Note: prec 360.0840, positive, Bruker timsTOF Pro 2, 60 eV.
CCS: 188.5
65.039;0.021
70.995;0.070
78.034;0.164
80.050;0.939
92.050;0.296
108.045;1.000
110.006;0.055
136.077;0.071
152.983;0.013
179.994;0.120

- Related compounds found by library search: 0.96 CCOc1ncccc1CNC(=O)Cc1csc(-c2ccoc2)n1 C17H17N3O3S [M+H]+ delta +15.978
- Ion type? [M+H]+
- Which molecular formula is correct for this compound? C17H17N3O2S2
- PRECURSOR_FORMULA: C17H18N3O2S2+
- Peak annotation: 179.994 C8H6NS2+, 108.045 C6H6NO+, 92.050 C6H6N+, 80.050 C5H6N+, 78.034 C5H4N+
- Putative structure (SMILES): N(Cc1cccnc1OCC)C(=O)Cc1csc(-c2ccsc2)n1
- Proposed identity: N-[(2-ethoxypyridin-3-yl)methyl]-2-[2-(thiophen-3-yl)-1,3-thiazol-4-yl]acetamide
